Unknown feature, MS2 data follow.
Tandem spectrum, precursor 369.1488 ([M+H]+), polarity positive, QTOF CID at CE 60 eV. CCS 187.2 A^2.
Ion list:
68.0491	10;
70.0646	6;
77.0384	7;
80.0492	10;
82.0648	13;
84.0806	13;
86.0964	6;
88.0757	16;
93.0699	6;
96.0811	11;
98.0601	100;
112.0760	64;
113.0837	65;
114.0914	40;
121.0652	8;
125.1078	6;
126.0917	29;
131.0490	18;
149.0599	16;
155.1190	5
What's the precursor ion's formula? C17H25N2O5S+
Exercise: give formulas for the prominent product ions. 113.0837 C6H11NO+, 112.0760 C6H10NO+, 98.0601 C5H8NO+
Composition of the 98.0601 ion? C5H8NO+
Neutral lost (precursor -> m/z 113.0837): C11H14NO4S
What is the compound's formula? C17H24N2O5S
Unsaturation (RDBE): 7
Substructure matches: carboxylic acid; tertiary amine; sulfonamide; benzene ring; piperidine; morpholine
Structure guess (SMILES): Cc1cc(C)c(S(=O)(=O)N2CCC3OCCN(C)C3C2)cc1C(=O)O
Name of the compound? 2,4-dimethyl-5-({4-methyl-octahydro-2H-pyrido[4,3-b][1,4]oxazin-6-yl}sulfonyl)benzoic acid
